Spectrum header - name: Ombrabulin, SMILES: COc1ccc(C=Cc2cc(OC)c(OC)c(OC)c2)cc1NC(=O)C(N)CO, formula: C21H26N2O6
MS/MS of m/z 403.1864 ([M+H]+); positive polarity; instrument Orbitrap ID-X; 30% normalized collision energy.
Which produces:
#1 60.0440(0.38)
#2 136.0753(0.02)
#3 148.0753(0.41)
#4 150.0909(0.04)
#5 162.0909(0.10)
#6 253.1098(0.03)
#7 284.1283(0.05)
#8 285.1361(0.15)
#9 301.1314(0.05)
#10 316.1543(1.00)
